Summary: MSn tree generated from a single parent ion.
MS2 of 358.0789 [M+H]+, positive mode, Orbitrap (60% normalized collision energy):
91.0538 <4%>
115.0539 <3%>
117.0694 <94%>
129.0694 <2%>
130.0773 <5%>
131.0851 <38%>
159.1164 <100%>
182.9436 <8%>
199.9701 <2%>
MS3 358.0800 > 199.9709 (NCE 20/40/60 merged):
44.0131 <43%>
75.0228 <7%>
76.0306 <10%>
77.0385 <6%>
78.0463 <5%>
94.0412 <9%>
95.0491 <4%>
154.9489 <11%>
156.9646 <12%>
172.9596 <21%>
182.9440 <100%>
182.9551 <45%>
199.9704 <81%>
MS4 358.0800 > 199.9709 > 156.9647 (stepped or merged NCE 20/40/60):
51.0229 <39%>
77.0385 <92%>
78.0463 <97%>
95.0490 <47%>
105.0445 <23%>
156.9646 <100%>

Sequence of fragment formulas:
C19H21BrNO+ -(C12H14)-> C7H7BrNO+ -(CHNO)-> C6H6Br+
Which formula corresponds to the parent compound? C19H20BrNO. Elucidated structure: CC(NC(=O)c1ccc(Br)cc1)c1ccc2c(c1)CCCC2.
